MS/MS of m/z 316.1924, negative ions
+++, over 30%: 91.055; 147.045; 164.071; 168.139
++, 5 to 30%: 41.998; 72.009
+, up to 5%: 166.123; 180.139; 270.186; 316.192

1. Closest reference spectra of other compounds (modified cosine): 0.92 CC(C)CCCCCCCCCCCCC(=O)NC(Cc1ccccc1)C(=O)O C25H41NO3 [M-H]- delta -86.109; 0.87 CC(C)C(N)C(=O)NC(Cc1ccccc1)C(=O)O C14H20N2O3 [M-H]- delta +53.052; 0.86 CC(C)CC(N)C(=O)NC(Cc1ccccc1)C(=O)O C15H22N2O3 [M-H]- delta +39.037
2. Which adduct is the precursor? [M-H]-
3. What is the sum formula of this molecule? C19H27NO3
4. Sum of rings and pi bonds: 7
5. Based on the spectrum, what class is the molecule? Organic acids and derivatives > Carboxylic acids and derivatives > Amino acids, peptides, and analogues
6. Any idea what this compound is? nateglinide
7. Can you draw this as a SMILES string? c1cccc(CC(NC(=O)C2CCC(C(C)C)CC2)C(=O)O)c1
8. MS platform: Orbitrap ID-X
9. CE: 45% (normalized)
